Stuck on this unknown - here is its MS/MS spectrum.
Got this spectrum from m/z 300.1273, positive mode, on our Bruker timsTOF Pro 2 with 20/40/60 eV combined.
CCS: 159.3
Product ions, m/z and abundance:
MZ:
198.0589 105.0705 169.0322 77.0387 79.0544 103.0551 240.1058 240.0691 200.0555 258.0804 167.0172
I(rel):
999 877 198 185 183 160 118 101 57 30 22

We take [M+H]+, so the intact neutral weighs 300.1273 - 1.0073 = 299.1200 Da.
Mass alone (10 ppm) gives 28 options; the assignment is C14H21NO4S, error +3.0 ppm, RDBE 5.
Fragment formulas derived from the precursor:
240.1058 C12H18NO2S+, loss of acetic acid (C2H4O2)
198.0589 C9H12NO2S+, loss of C5H10O2
169.0322 C8H9O2S+, loss of C6H13NO2
105.0705 C8H9+, loss of C6H13NO4S
103.0551 C8H7+, loss of C6H15NO4S
79.0544 C6H7+, loss of C8H15NO4S
77.0387 C6H5+, loss of C8H17NO4S; phenyl
Bond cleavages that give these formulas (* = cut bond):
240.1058 *CN(C(C)C)S(=O)(=O)c1ccccc1CC
169.0322 *S(=O)(=O)c1ccccc1CC
105.0705 *c1ccccc1CC
103.0551 *c1ccccc1CC
Pretty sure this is 3-[N-(propan-2-yl)-2-ethylbenzenesulfonamido]propanoic acid, C14H21NO4S, SMILES CCc1ccccc1S(=O)(=O)N(CCC(=O)O)C(C)C.
